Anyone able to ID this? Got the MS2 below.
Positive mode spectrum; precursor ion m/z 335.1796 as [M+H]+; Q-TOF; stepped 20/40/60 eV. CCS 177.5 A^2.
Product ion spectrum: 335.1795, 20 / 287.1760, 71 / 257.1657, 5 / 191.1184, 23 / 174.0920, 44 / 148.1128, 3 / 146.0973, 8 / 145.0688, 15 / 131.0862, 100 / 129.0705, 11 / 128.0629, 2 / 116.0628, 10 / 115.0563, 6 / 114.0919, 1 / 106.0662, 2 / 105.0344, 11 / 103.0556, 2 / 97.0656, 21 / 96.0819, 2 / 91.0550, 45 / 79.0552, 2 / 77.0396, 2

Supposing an [M+H]+ ion, M works out to 335.1796 - 1.0073 = 334.1723 Da.
Filtering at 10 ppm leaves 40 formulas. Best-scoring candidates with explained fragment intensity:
C18H26N2O2S +2.5 ppm, 100%
C15H24F2N2O4 +5.7 ppm, 94%
C15H22N6O3 -9.0 ppm, 95%
C18H23FN2O3 +9.1 ppm, 96%
Discriminating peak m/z 145.0688: C18H26N2O2S explains as C7H13OS+; C18H23FN2O3 has no candidate.
Formula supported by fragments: C18H26N2O2S, +2.5 ppm, RDBE 7.
Sub-formulas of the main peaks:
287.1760 C17H23N2O2+, loss of methanethiol (CH4S)
191.1184 C11H15N2O+, loss of C7H12OS
174.0920 C11H12NO+, loss of C7H15NOS
145.0688 C7H13OS+, loss of C11H14N2O
131.0862 C10H11+, loss of C8H16N2O2S
97.0656 C6H9O+, loss of C12H18N2OS
91.0550 C7H7+, loss of C11H20N2O2S; benzyl/tropylium
Fragment-to-structure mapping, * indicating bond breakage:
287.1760 *C1(CNC(=O)N2CCCC2c2ccccc2)CCOCC1
191.1184 *NC(=O)N1CCCC1c1ccccc1
174.0920 *C(=O)N1CCCC1c1ccccc1
145.0688 *CC1(SC)CCOCC1
Identified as CSC1(CNC(=O)N2CCCC2c2ccccc2)CCOCC1 (molecular formula C18H26N2O2S).
Stereo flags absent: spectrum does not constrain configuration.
